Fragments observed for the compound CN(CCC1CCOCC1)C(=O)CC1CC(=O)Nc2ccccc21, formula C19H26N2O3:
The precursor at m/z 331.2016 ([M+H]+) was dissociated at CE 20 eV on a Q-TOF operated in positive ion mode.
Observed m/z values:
86.0604 (4, C4H8NO+), 144.1389 (6, C8H18NO+), 146.0606 (100, C9H8NO+), 168.1389 (2, C10H18NO+), 186.1494 (62, C10H20NO2+), 331.2020 (78, C19H27N2O3+)
